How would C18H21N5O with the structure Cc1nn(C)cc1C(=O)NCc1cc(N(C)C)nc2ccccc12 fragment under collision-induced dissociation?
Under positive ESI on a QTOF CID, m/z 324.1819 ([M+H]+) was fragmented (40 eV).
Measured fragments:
MAJOR [over 30%]:
123.056 201.127
MODERATE [5 to 30%]:
156.082 170.084 185.108 200.119 324.182
CCS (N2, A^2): 183.1
